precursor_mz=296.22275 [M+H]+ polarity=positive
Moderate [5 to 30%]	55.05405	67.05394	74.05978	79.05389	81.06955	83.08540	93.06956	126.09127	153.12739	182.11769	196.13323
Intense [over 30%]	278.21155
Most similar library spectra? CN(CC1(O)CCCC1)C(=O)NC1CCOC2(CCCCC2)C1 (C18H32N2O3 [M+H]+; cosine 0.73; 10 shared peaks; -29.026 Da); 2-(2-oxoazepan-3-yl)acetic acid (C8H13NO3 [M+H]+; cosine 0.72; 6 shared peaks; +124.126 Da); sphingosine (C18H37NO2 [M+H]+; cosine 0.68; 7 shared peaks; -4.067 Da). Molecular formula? C17H29NO3. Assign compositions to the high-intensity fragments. 278.21155 C17H28NO2+; 126.09127 C7H12NO+; 67.05394 C5H7+. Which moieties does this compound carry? amide, alcohol. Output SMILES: C1C(NC(=O)CC(C)(O)C2CC2)CCOC12CCCCC2. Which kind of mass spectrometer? Orbitrap ID-X. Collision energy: merged NCE 15/20/60.
